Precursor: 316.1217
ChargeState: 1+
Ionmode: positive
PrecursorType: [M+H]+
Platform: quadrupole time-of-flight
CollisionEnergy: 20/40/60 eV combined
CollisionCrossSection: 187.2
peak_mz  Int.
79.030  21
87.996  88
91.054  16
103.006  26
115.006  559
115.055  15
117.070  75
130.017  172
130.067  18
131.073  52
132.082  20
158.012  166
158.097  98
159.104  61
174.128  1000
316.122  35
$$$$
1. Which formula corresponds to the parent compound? C17H18ClN3O
2. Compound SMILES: CC(C)c1ccc2c(c1)C(NC(=O)c1ncncc1Cl)CC2
